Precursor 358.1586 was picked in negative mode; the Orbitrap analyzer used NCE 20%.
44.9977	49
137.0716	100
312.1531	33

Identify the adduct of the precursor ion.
[M+HCOO]-
Possible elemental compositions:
C15H21F2N3O2 (+0.7 ppm), C10H27N5O2S2 (-0.7 ppm), C10H19N9O3 (-2.2 ppm), C18H23N3S (-2.8 ppm); 15 CHNOPSFCl formulas within 5 ppm
Molecular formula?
C15H21F2N3O2
Proposed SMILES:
CCOc1cccc(NC(=O)NC2(C)CCC(F)(F)CC2)n1
